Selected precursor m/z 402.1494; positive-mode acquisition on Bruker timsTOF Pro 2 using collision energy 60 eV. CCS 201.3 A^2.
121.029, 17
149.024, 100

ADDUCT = [M+H]+
FORMULA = C20H23N3O4S
SMILES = CC(C)(C)c1csc(NC(=O)C2CCCN2C(=O)c2ccc3c(c2)OCO3)n1
